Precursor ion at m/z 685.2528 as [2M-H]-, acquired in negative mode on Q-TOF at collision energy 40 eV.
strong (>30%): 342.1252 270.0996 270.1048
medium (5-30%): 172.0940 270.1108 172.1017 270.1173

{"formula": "C15H22ClN3O4", "smiles": "Cc1nn(CC(=O)N(CCC(=O)O)CC2CCCO2)c(C)c1Cl"}
